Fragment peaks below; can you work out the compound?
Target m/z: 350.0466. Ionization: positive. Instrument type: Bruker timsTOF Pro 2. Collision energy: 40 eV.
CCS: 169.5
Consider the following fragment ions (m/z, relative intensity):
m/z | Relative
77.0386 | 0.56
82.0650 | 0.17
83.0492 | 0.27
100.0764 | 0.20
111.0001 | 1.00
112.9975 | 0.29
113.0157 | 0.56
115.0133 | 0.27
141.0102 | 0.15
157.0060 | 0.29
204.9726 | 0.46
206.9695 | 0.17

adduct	[M+H]+
precursor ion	C13H17ClNO6S+
formula	C13H16ClNO6S
groups	carboxylic acid; methoxy; sulfonamide; benzene ring; aryl chloride
smiles	COc1ccc(Cl)cc1S(=O)(=O)NC(C(=O)O)C1CCOC1
name	2-(5-chloro-2-methoxybenzenesulfonamido)-2-(oxolan-3-yl)acetic acid
